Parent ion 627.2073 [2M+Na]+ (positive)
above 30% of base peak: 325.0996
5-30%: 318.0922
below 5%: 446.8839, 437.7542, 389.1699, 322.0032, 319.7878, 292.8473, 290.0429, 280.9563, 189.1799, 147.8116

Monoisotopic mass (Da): 302.1089. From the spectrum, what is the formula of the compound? C16H18N2O2S. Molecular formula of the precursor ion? C32H36N4NaO4S2+. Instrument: Bruker timsTOF Pro 2. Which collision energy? 40 eV. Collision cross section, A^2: 229.5.
